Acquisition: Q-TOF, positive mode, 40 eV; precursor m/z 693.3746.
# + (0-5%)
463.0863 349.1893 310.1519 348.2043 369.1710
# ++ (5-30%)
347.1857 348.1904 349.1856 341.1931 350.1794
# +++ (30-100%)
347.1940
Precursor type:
[2M+H]+
Neutral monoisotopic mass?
346.1827
Candidate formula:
C18H26N4OS
